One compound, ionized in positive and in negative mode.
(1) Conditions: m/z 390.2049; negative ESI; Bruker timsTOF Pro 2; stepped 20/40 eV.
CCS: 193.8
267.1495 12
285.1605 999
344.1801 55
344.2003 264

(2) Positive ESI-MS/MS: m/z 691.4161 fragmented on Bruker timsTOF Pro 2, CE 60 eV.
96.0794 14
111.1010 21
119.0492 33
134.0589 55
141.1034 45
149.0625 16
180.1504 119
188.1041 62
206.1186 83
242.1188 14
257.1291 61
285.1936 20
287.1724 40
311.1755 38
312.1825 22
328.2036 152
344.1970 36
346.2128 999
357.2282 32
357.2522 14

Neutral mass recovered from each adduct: 345.2067 from 390.2049 as [M+HCOO]-, 345.2044 from 691.4161 as [2M+H]+.
Formula	C19H27N3O3
Fragments	from the [2M+H]+ precursor, 346.2128 C19H28N3O3+, 328.2036 C19H26N3O2+, 257.1291 C15H17N2O2+, 206.1186 C12H16NO2+, 134.0589 C8H8NO+
Name	2-(3-hydroxy-1-{3-[(pyrrolidin-1-yl)methyl]benzoyl}piperidin-3-yl)acetamide
Smiles	C(c1cccc(C(=O)N2CCCC(O)(CC(N)=O)C2)c1)N1CCCC1
